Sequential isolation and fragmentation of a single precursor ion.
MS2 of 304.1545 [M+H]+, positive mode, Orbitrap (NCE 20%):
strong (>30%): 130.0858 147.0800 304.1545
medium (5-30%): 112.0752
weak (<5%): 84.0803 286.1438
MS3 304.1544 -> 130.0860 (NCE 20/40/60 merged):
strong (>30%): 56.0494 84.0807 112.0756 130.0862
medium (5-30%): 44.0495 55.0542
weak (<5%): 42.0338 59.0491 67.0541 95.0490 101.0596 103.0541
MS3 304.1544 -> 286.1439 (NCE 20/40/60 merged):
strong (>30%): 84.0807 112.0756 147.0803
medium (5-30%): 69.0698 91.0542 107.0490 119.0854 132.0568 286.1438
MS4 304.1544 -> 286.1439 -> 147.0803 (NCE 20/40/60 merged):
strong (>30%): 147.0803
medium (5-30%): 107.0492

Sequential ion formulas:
C17H22NO4+ -(C11H10O2)-> C6H12NO2+
C17H22NO4+ -(H2O)-> C17H20NO3+ -(C7H9NO2)-> C10H11O+
Neutral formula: C17H21NO4. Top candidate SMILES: O=C(O)C1CCCN(C(=O)C2CCCc3c(O)cccc32)C1.
